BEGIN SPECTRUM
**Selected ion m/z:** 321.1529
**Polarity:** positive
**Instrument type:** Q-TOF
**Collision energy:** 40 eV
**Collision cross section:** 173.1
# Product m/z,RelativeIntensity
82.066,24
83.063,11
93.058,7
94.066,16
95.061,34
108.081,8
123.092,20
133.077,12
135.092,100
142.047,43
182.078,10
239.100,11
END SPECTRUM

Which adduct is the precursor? [M+H]+
Formula: C16H18F2N4O
Resolved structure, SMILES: Cn1nccc1C1CCCN1CC(=O)Nc1ccc(F)c(F)c1
